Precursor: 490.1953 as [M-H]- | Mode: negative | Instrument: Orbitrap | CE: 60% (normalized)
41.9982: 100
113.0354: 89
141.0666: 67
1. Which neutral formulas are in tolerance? C22H29N5O8 (+2.0 ppm), C22H37NO7S2 (+2.9 ppm), C18H35ClFN3O9 (-4.1 ppm); 130 CHNOPSFCl formulas within 5 ppm
2. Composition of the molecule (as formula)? C22H29N5O8
3. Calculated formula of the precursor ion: C22H28N5O8-
4. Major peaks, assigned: 141.0666 C6H9N2O2-; 113.0354 C4H5N2O2-; 41.9982 CNO-
5. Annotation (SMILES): CCOC(=O)C=CC(=O)N(CC(N)=O)NC(=O)C(C)NC(=O)C(C)NC(=O)OCc1ccccc1
